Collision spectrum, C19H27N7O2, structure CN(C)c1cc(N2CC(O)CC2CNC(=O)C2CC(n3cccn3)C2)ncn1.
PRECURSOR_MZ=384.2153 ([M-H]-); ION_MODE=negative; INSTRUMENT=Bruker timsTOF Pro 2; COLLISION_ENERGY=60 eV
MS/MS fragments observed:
67.0302 100 C3H3N2-
80.0514 4 C5H6N-
137.0807 8
137.0835 11
146.0596 3
147.0813 3
150.1004 3
151.0988 6 C7H11N4-
161.0810 4
173.0810 20
179.0926 7 C8H11N4O-
189.1164 8
CCS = 199.4
